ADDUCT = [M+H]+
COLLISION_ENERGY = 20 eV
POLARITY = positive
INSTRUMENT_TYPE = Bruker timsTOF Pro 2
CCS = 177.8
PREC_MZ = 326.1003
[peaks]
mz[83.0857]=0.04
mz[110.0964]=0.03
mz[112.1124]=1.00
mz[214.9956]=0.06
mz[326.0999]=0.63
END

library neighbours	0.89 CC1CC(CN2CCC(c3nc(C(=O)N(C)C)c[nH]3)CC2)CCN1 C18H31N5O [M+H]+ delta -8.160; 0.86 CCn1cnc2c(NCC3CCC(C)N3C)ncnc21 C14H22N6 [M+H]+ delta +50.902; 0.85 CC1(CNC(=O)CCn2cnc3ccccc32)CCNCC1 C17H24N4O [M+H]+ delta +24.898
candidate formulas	C22H15NS (+1.5 ppm), C14H19N3O2S2 (+3.6 ppm), C11H17F2N3O4S (+6.9 ppm), C11H15N7O3S (-8.3 ppm), C12H10F3N7O (+9.6 ppm); 63 CHNOPSFCl formulas within 10 ppm
formula	C14H19N3O2S2
fragments	214.9956 C7H7N2O2S2+; 112.1124 C7H14N+; 110.0964 C7H12N+; 83.0857 C6H11+
groups	secondary amine; sulfonamide; pyridine; piperidine; thiophene
smiles	CC1(C)CNCCC1NS(=O)(=O)c1cnc2ccsc2c1
